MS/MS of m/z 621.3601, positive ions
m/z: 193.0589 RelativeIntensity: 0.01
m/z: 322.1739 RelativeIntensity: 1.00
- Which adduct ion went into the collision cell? [2M+Na]+
- Elemental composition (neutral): C14H25N3O4
- Substructures: amide, urea, morpholine
- Proposed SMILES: CC1CN(C(=O)NCC(=O)N2CCOCC2)CC(C)(C)O1
- Compound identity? 2,2,6-trimethyl-N-[2-(morpholin-4-yl)-2-oxoethyl]morpholine-4-carboxamide
- Which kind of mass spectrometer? Bruker timsTOF Pro 2
- Which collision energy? 40 eV
- Collision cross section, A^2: 254.4
